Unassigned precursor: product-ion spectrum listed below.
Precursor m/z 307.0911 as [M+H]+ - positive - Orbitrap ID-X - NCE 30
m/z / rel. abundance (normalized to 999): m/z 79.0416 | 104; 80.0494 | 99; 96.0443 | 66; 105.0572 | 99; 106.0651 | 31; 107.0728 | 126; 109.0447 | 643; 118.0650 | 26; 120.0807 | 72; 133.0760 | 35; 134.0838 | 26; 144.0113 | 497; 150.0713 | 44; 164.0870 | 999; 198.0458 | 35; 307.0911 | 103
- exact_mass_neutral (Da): 306.0838
- Formula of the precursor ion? C15H16FN2O2S+
- Exercise: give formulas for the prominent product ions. 164.0870 C10H11FN+, 144.0113 C5H6NO2S+, 109.0447 C7H6F+, 80.0494 C5H6N+, 79.0416 C5H5N+
- Fragment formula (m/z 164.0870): C10H11FN+
- Precursor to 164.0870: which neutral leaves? C5H5NO2S
- Substructure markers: 109.0447 = fluorobenzyl
- Formula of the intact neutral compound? C15H15FN2O2S
- How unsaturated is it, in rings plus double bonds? 9
- Annotated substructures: sulfonamide; benzene ring; pyridine; aryl fluoride
- Which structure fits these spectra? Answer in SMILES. O=S(=O)(c1cccnc1)N(Cc1ccc(F)cc1)C1CC1
